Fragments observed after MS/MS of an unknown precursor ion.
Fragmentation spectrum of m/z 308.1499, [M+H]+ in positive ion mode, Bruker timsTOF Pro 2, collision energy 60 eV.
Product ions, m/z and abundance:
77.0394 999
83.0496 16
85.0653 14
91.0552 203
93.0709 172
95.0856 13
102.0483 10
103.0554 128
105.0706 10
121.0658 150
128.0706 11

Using [M+H]+, the arithmetic 308.1499 - 1.0073 gives 307.1426 Da for M.
Taking C16H21NO5 from the 23 candidates at 10 ppm (+2.1 ppm error, RDBE 7).
Fragment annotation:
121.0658 C8H9O+, loss of C8H13NO4
103.0554 C8H7+, loss of C8H15NO5
93.0709 C7H9+, loss of C9H13NO5
91.0552 C7H7+, loss of C9H15NO5
77.0394 C6H5+, loss of C10H17NO5; phenyl
Assigned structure C1COCCC1N(CC(=O)O)C(=O)C(C)Oc1ccccc1; molecular formula C16H21NO5.
